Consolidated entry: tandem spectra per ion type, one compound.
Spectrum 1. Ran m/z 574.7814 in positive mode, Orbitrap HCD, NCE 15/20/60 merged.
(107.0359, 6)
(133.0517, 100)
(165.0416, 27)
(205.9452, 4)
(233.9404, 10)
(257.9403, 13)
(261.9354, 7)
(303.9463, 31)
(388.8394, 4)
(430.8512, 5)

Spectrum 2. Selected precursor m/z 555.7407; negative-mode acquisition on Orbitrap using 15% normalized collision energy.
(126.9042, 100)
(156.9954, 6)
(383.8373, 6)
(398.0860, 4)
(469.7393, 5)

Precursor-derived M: 556.7476 from 574.7814 as [M+NH4]+; 556.7480 from 555.7407 as [M-H]-.
{"formula": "C9H6I3NO3", "fragments": "from the [M-H]- precursor, 469.7393 C6H3I3N-; 383.8373 C8H4I2NO-", "smiles": "CC(=O)Nc1c(I)cc(I)c(C(=O)O)c1I", "name": "Acetrizoic acid"}
